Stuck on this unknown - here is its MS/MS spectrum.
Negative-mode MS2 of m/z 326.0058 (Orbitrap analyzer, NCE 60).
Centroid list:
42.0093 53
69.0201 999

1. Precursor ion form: [M-H]-
2. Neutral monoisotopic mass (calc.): 327.0131
3. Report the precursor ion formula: C11H10BrFN5O-
4. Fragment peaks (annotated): 69.0201 CHN4-
5. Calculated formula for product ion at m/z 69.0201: CHN4-
6. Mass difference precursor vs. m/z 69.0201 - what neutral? C10H9BrFNO
7. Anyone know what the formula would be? C11H11BrFN5O
8. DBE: 8
9. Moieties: amide, benzene ring, aryl fluoride, aryl bromide
10. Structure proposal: c1(F)cc(Br)c(C)c(C(=O)NCCn2ncnn2)c1
11. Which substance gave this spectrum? 3-bromo-5-fluoro-2-methyl-N-[2-(2H-1,2,3,4-tetrazol-2-yl)ethyl]benzamide
